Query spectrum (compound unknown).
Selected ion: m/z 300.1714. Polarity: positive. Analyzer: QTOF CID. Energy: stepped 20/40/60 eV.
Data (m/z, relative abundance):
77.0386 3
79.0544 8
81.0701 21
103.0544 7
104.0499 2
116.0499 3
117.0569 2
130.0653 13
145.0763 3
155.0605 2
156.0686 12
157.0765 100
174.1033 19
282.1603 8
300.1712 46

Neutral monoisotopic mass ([M+H]+): 300.1714 - 1.0073 = 299.1641 Da
Within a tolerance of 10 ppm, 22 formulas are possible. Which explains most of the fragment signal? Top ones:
C8H23FN7O2P +2.1 ppm, 82%
C17H21N3O2 +2.5 ppm, 99%
C10H18FN9O +7.7 ppm, 46%
C12H19F2N7 -9.6 ppm, 46%
Looks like C17H21N3O2 is the answer: fragments fit, +2.5 ppm, RDBE 9.
Fragments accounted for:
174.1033 C10H12N3+, loss of C7H10O2
157.0765 C10H9N2+, loss of C7H13NO2
156.0686 C10H8N2+, loss of C7H14NO2
81.0701 C6H9+, loss of C11H13N3O2
79.0544 C6H7+, loss of C11H15N3O2
The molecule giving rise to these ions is c1cccc(-n2ccnc2CNC(=O)C2CCC(O)CC2)c1 (C17H21N3O2).
Any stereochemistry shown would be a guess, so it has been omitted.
